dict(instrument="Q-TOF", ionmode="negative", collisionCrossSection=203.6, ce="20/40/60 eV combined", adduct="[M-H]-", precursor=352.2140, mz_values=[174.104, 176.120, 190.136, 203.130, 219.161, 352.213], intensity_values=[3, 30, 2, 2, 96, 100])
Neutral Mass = 353.2216
Candidate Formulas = C20H27N5O (-0.8 ppm), C15H27F4N5 (+2.9 ppm), C14H32ClN5O3 (+5.4 ppm), C16H35NO5S (-6.6 ppm); 21 CHNOPSFCl formulas within 10 ppm
Formula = C20H27N5O
Smiles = CC(C)c1n[nH]c(C2CN(C(=O)c3[nH]ccc3C3CC3)CC2C2CC2)n1
